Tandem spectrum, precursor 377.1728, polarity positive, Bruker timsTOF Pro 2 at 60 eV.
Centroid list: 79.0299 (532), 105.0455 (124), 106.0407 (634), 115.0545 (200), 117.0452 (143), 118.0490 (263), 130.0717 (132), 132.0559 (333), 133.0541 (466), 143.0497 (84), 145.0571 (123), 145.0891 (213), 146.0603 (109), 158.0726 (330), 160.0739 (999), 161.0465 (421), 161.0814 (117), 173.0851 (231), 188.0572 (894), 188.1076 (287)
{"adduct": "[M+H]+", "formula": "C20H20N6O2", "smiles": "COc1ccc2c(c1)C1(CC1)CN(C(=O)Nc1cnn(-c3ncccn3)c1)C2"}
